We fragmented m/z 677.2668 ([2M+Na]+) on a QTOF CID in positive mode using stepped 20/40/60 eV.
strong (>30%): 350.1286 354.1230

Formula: C18H18FN3O2
